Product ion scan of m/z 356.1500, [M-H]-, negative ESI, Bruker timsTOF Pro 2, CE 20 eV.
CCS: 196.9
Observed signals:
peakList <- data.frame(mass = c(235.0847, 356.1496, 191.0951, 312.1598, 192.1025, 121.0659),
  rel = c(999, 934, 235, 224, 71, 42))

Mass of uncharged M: 357.1576. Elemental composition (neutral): C20H23NO5. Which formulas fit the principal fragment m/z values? 312.1598 C19H22NO3-; 235.0847 C12H13NO4-; 192.1025 C11H14NO2-; 191.0951 C11H13NO2-; 121.0659 C8H9O-. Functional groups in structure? carboxylic acid; amide; benzene ring; piperidine; furan. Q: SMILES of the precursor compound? Cc1ccc(OCc2ccc(C(=O)N3CCCC(C(=O)O)C3)o2)c(C)c1.
